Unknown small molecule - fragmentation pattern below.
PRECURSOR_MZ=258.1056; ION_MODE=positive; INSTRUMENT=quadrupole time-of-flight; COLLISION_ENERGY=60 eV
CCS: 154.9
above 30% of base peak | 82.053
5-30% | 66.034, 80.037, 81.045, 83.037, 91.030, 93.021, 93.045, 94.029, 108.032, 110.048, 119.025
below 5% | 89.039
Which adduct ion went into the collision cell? [M+H]+
Write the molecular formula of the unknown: C11H13F2N3O2
Proposed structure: O=C(NCC=C)Nc1cccc(OCC(F)F)n1
Compound: 1-[6-(2,2-difluoroethoxy)pyridin-2-yl]-3-(prop-2-en-1-yl)urea
